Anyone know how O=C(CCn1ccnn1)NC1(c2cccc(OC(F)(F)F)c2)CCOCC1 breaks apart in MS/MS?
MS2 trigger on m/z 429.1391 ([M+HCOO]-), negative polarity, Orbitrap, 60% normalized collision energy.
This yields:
m/z 44.9977 RelativeIntensity 8 / m/z 68.0249 RelativeIntensity 100 / m/z 84.9902 RelativeIntensity 14
